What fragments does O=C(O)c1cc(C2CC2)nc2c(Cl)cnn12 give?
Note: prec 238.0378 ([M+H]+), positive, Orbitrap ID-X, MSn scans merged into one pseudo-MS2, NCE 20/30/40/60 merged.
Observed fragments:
238.037 : 35%; 210.043 : 100%; 164.001 : 20%; 143.996 : 6%; 118.017 : 7%; 100.018 : 4%; 93.033 : 9%; 80.049 : 5%; 65.038 : 23%
